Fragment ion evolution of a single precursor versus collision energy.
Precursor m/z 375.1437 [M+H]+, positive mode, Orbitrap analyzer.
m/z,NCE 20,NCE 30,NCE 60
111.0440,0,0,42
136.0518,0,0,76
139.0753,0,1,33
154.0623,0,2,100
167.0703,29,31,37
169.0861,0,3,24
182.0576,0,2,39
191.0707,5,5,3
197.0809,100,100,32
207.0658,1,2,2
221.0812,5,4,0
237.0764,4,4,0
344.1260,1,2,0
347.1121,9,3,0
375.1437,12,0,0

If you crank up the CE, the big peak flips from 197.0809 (C10H13O4+) to 154.0623 (C8H10O3+).
Formula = C20H22O7
Smiles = COc1cc2c(cc1OC)C1Oc3c(cc(OC)c(OC)c3OC)C1CO2
Name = 2,3,8,9,10-pentamethoxy-6a,11a-dihydro-6H-[1]benzofuro[3,2-c]chromene
